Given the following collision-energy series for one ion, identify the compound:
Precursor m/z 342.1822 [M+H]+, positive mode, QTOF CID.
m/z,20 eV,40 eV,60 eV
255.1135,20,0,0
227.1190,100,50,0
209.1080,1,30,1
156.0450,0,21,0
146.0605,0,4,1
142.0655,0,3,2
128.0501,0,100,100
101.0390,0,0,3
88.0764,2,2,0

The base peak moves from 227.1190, C14H15N2O+, at the lowest energy to 128.0501, C9H6N+, at the highest.
1. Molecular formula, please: C19H23N3O3
2. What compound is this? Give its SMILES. CC(C)C(NC(=O)c1nccc2ccccc12)C(=O)N1CCOCC1
